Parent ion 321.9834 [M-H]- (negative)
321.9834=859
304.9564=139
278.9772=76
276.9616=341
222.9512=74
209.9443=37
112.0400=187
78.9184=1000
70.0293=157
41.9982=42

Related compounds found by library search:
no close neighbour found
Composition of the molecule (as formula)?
C12H10BrN3O3
Assigned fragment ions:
304.9564 C12H6BrN2O3-; 276.9616 C11H6BrN2O2-; 112.0400 C5H6NO2-; 78.9184 Br-; 70.0293 C3H4NO-
Substructure-indicative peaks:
78.9184 = bromide, 41.9982 = cyanate
List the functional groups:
lactam, imide, pyridine, aryl bromide
Canonical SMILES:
O=C1CCC(N2Cc3cc(Br)cnc3C2=O)C(=O)N1
Instrument:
Orbitrap ID-X
CE:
merged NCE 20/45/60
